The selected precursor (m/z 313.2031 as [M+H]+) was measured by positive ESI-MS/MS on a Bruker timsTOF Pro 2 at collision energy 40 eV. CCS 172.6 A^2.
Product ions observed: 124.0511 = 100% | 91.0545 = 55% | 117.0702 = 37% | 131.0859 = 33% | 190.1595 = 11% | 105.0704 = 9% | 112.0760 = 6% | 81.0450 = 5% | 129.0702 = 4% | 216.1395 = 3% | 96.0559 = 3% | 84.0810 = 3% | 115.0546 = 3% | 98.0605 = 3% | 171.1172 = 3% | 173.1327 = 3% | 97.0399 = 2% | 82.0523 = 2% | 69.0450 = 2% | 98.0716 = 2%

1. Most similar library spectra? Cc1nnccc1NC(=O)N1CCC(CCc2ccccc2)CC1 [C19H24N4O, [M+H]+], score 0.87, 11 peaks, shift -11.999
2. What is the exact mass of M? 312.1950
3. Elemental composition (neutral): C18H24N4O
4. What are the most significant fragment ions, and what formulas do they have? 190.1595 C13H20N+; 131.0859 C10H11+; 124.0511 C5H6N3O+; 117.0702 C9H9+; 112.0760 C6H10NO+; 105.0704 C8H9+; 91.0545 C7H7+; 81.0450 C4H5N2+
5. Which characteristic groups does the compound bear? urea; benzene ring; piperidine; pyrazole
6. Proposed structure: C(=O)(Nc1cnn(C)c1)N1CCCCC1CCc1ccccc1
